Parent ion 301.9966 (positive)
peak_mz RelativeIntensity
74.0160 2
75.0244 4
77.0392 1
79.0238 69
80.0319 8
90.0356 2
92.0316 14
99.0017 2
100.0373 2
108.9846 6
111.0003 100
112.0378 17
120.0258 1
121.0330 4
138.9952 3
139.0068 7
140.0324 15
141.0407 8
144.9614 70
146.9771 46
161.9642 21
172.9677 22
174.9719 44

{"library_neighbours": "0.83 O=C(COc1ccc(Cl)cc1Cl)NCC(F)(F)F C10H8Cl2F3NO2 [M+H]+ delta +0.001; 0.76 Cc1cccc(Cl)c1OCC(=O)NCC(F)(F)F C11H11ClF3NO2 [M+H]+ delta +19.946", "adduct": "[M+H]+", "neutral_mass": "300.9884", "candidate_formulas": "C10H8Cl2F3NO2 (+3.0 ppm), C9H8ClF3NO3P (+3.6 ppm), C8H10ClFNO6P (-8.3 ppm); 56 CHNOPSFCl formulas within 10 ppm", "formula": "C10H8Cl2F3NO2", "smiles": "N(CC(F)(F)F)C(=O)COc1cc(Cl)ccc1Cl", "instrument": "Bruker timsTOF Pro 2", "collision_energy": "40 eV", "ccs": "161.1"}
